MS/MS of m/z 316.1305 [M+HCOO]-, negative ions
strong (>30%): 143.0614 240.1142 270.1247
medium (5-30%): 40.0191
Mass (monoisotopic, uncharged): 271.1321. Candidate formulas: C15H17N3O2 (+0.8 ppm), C9H23Cl2N5 (-2.8 ppm), C12H21ClF3N (+3.1 ppm), C7H21N5O4S (+3.2 ppm), C10H18ClN7 (+4.0 ppm); 9 CHNOPSFCl formulas within 5 ppm. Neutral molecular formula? C15H17N3O2. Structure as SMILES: C1OCC1(C)CNC(=O)c1cnc(-c2ccccc2)[nH]1. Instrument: Orbitrap ID-X, MSn scans merged into one pseudo-MS2. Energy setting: NCE 20/30/40/60 merged.
